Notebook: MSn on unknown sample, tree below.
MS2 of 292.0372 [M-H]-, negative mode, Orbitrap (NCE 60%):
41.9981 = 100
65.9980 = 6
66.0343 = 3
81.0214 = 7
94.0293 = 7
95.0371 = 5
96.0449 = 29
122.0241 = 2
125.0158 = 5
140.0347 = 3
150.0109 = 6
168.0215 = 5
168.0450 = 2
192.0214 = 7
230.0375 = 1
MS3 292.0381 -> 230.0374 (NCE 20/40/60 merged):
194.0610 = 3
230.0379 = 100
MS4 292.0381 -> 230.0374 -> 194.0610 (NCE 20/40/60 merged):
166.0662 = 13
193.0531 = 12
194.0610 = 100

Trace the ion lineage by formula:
C14H11ClNO4- -(CH2O3)-> C13H9ClNO- -(ClH)-> C13H8NO-
1. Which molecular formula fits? C14H12ClNO4
2. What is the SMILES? c1(Cl)ccc(C(=O)NCc2ccc(C(=O)O)o2)c(C)c1
3. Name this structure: 5-{[(4-chloro-2-methylphenyl)formamido]methyl}furan-2-carboxylic acid
